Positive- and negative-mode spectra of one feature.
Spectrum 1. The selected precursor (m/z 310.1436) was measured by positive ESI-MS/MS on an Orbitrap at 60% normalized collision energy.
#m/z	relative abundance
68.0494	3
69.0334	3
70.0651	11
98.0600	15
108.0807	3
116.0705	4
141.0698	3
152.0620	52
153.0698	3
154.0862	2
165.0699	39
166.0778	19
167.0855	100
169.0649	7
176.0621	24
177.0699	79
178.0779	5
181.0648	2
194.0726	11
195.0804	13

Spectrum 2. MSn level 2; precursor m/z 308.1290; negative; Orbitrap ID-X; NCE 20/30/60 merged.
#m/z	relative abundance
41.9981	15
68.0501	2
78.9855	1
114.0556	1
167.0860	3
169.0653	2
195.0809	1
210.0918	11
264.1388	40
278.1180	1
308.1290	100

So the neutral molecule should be 309.1363 from 310.1436 as [M+H]+, 309.1363 from 308.1290 as [M-H]-.
{"formula": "C19H19NO3", "fragments": "from the [M-H]- precursor, 264.1388 C18H18NO-; 210.0918 C14H12NO-; 41.9981 CNO-", "smiles": "C(=O)(C1CC1c1ccc2ccccc2c1)N1CCC(C(=O)O)C1"}
